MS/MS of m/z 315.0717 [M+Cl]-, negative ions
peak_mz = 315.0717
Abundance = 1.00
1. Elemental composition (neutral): C11H15F3N2O3
2. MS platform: Orbitrap ID-X
3. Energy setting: NCE 15
